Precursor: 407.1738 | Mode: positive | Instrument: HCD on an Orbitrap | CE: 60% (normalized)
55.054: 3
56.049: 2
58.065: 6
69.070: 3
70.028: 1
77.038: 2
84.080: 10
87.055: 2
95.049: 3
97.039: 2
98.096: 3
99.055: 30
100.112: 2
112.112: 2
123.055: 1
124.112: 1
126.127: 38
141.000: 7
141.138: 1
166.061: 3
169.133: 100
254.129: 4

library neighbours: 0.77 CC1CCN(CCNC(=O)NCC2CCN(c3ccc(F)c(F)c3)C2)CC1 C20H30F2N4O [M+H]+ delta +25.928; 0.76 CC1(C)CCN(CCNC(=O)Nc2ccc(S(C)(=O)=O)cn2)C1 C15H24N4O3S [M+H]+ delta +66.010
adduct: [M+H]+
formula: C19H26N4O4S
smiles: O=C(NCCN1CCC(C)CC1)c1nc(CCS(=O)(=O)c2ccccc2)no1
name: 3-[2-(BENZENESULFONYL)ETHYL]-N-[2-(4-METHYLPIPERIDIN-1-YL)ETHYL]-1,2,4-OXADIAZOLE-5-CARBOXAMIDE
